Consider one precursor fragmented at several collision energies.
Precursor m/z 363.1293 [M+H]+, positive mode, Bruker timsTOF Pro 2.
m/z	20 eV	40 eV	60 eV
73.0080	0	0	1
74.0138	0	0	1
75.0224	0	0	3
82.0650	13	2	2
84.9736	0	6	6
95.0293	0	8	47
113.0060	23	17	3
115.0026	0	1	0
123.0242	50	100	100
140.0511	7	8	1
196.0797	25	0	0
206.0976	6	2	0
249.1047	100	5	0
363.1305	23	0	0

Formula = C17H19FN4O2S
Smiles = CCc1nnsc1C(=O)N1CCC(NC(=O)c2ccc(F)cc2)CC1
Name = N-[1-(4-ethyl-1,2,3-thiadiazole-5-carbonyl)piperidin-4-yl]-4-fluorobenzamide
